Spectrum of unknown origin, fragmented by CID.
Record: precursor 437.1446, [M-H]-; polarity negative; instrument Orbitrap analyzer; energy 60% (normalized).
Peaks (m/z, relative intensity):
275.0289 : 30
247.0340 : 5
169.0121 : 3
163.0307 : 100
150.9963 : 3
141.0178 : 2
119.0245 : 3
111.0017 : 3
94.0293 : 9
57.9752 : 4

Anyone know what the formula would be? C23H23FN4O2S
Substructures: amide; aniline nitrogen; benzene ring; piperazine; thiazole; aryl fluoride
Elucidated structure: O=C(Nc1nc(CCC(=O)N2CCN(c3ccccc3)CC2)cs1)c1ccc(F)cc1
